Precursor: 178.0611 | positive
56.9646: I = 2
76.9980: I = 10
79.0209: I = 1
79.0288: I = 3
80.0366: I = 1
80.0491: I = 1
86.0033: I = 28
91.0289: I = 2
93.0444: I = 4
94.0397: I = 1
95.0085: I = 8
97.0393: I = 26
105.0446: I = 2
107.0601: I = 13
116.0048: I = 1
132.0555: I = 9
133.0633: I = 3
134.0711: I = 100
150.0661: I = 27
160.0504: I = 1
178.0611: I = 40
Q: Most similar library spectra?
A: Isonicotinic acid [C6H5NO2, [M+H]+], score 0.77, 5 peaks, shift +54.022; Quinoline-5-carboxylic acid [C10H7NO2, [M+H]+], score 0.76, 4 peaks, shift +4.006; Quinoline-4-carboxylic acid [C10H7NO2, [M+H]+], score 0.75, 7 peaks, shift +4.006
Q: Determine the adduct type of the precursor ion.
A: [M+H]+
Q: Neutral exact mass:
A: 177.0538
Q: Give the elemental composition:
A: C8H7N3O2
Q: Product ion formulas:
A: 150.0661 C7H8N3O+, 134.0711 C7H8N3+, 132.0555 C7H6N3+
Q: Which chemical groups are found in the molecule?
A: carboxylic acid, imidazole, pyrimidine
Q: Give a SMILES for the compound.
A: Cc1nc2ncccn2c1C(=O)O
Q: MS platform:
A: Orbitrap ID-X
Q: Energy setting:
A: NCE 45%
